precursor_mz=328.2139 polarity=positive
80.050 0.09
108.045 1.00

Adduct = [M+H]+
Formula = C18H25N5O
Precursor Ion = C18H26N5O+
Fragments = 108.045 C6H6NO+; 80.050 C5H6N+
Smiles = CC(C)c1n[nH]c(C2CN(C(=O)c3ccn(C)c3)CC2C2CC2)n1
Instrument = Bruker timsTOF Pro 2
Collision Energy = 60 eV
Ccs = 180.9
